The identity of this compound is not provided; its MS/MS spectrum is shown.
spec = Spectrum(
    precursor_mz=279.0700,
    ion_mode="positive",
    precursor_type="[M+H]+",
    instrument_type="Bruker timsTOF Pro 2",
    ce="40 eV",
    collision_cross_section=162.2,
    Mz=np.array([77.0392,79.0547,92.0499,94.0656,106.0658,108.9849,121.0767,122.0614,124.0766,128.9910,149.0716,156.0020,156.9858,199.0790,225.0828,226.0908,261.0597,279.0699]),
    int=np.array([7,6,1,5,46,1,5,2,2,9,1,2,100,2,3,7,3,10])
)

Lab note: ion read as [M+H]+, so M = 279.0700 - 1.0073 = 278.0627 Da.
43 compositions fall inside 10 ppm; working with C14H12ClFN2O (+1.8 ppm; RDBE 9).
Explained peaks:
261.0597 C14H11ClFN2+, loss of water (H2O)
226.0908 C14H11FN2+, loss of ClH2O
156.9858 C7H3ClFO+, loss of C7H10N2
128.9910 C6H3ClF+, loss of C8H10N2O
94.0656 C6H8N+, loss of C8H5ClFNO
Possible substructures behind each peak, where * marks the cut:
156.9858 *C(=O)c1c(F)cccc1Cl
128.9910 *c1c(F)cccc1Cl
94.0656 *c1ccc(C)nc1
Matched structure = 2-chloro-6-fluoro-N-[(6-methylpyridin-3-yl)methyl]benzamide, C14H12ClFN2O, Cc1ccc(CNC(=O)c2c(F)cccc2Cl)cn1
